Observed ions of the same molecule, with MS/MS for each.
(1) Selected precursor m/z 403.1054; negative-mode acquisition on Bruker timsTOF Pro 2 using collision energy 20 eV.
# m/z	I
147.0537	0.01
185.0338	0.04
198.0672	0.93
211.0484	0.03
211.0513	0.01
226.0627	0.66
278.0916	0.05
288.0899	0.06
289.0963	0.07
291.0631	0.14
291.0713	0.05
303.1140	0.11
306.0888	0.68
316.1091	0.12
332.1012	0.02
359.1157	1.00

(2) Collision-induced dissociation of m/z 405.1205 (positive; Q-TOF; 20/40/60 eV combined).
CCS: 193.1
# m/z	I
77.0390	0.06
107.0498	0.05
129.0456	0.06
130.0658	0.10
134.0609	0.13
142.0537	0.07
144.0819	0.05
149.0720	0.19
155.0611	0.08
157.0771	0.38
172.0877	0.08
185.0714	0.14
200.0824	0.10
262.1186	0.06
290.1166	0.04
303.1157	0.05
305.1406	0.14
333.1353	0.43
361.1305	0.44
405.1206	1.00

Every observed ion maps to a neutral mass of 404.1127 from 403.1054 as [M-H]-, 404.1132 from 405.1205 as [M+H]+.
formula: C21H16N4O5
fragments: from the [M+H]+ precursor, 361.1305 C20H17N4O3+; 333.1353 C19H17N4O2+; 305.1406 C18H17N4O+; 134.0609 C8H8NO+; 130.0658 C9H8N+
smiles: COc1ccc(-c2nn3c(nc2=O)-c2ccccc2N2C(=O)CCC23C(=O)O)cc1
